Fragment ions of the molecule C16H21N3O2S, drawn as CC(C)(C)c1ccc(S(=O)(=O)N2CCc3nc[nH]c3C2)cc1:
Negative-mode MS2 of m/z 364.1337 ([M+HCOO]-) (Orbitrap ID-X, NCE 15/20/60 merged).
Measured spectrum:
44.998:5 93.045:100 318.128:93
